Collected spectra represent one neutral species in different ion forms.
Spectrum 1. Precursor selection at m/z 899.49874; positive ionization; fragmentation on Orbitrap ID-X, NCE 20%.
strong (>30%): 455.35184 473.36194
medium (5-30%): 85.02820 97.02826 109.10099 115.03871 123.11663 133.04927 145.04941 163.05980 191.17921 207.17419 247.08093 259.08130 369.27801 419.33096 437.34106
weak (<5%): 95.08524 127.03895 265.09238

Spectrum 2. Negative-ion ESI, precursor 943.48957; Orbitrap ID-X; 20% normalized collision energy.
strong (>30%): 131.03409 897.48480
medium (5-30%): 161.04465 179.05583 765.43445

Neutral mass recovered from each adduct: 898.4915 from 899.49874 as [M+H]+, 898.4914 from 943.48957 as [M+HCOO]-.
{"formula": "C46H74O17", "fragments": "from the [M+H]+ precursor, 473.36194 C30H49O4+; 455.35184 C30H47O3+; 437.34106 C30H45O2+; 145.04941 C6H9O4+; 133.04927 C5H9O4+", "np_class": "Terpenoids / Triterpenoids / Dammarane and Protostane triterpenoids", "smiles": "CC(C)=CC1COC23CC4(CO2)C(CCC2C5(C)CCC(OC6OCC(O)C(OC7OC(CO)C(O)C(O)C7O)C6OC6OC(CO)C(O)C6O)C(C)(C)C5CCC24C)C3C1(C)O", "name": "Bacopasaponin C", "main_family": "Plantaginaceae"}
